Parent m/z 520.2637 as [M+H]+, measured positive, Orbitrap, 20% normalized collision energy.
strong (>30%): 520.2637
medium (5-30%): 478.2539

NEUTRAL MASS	519.2570
CANDIDATE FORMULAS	C19H42FN5O6S2 (+0.7 ppm), C25H32F3N7O2 (-1.0 ppm), C18H37F3N7O5P (+3.5 ppm), C15H35F6N9O2S (+4.9 ppm); 112 CHNOPSFCl formulas within 5 ppm
FORMULA	C25H32F3N7O2
CLASS	Piperidines / Phenylpiperidines
SMILES	CC(=O)N1CCN(CCOc2ccc(C3CCN(C4=Nn5c(nnc5C(F)(F)F)CC4)CC3)cc2)CC1
